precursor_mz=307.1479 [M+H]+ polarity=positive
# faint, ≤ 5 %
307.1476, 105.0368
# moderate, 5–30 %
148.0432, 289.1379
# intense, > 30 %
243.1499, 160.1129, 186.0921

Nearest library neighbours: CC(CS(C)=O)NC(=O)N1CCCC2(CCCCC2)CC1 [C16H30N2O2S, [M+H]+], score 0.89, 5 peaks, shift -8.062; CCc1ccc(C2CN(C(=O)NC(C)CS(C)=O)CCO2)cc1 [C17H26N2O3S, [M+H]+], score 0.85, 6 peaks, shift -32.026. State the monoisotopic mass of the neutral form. 306.1402. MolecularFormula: C16H22N2O2S. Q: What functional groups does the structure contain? urea, benzene ring. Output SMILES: c1(C2=CCCN(C(=O)NC(C)CS(C)=O)C2)ccccc1. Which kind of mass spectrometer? Bruker timsTOF Pro 2. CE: 20 eV. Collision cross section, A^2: 176.0.
